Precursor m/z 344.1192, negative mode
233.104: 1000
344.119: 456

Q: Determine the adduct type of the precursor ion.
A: [M-H]-
Q: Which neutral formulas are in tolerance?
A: C16H19N5O2S (+1.5 ppm), C15H24ClN3O2S (-3.8 ppm), C9H24N5O5PS (+8.4 ppm); 66 CHNOPSFCl formulas within 10 ppm
Q: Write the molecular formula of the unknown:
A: C16H19N5O2S
Q: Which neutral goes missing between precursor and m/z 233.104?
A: C5H5NS
Q: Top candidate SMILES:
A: C(CN(C(=O)c1cnc2c(cnn2C)c1O)C(C)C)c1nccs1
Q: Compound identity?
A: 4-hydroxy-1-methyl-N-(propan-2-yl)-N-[2-(1,3-thiazol-2-yl)ethyl]-1H-pyrazolo[3,4-b]pyridine-5-carboxamide
Q: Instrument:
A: Bruker timsTOF Pro 2
Q: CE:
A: 20 eV
Q: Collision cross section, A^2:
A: 183.5
